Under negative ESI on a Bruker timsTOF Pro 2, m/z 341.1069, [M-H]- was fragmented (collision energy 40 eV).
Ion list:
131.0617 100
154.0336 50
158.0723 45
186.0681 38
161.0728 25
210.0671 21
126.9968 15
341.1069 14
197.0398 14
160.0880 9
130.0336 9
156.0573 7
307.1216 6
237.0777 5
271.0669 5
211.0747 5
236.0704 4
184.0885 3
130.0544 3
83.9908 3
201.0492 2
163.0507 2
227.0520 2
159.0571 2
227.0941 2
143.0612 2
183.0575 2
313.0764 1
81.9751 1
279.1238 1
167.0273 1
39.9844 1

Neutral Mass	342.1150
Precursor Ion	C17H17N4O2S-
Fragments	271.0669 C13H11N4OS-; 186.0681 C10H8N3O-; 160.0880 C9H10N3-; 158.0723 C9H8N3-; 156.0573 C9H6N3-; 154.0336 C7H8NOS-; 131.0617 C8H7N2-; 126.9968 C4H3N2OS-
Formula	C17H18N4O2S
Rdbe	11
Groups	amide; benzene ring; imidazole; thiazole
Smiles	C1CCOC1c1nc(C(=O)NCc2nc3cc(C)ccc3[nH]2)cs1
